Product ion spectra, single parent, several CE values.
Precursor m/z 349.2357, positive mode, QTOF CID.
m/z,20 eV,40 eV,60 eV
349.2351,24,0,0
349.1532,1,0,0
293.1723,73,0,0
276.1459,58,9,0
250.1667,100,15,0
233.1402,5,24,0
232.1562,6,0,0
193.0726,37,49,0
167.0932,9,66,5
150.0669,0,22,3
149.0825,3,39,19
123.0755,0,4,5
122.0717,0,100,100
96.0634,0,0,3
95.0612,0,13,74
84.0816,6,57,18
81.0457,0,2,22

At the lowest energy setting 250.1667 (C12H20N5O+) is the base peak; at the highest, 122.0717 (C6H8N3+) is.
PRECURSOR_TYPE: [M+H]+. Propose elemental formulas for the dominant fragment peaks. 293.1723 C13H21N6O2+, 276.1459 C13H18N5O2+, 250.1667 C12H20N5O+, 233.1402 C12H17N4O+, 167.0932 C7H11N4O+, 150.0669 C7H8N3O+, 149.0825 C7H9N4+, 122.0717 C6H8N3+. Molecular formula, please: C17H28N6O2. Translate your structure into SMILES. CNc1nc(C)cc(C(=O)NC2CCN(C(=O)NC(C)(C)C)CC2)n1.
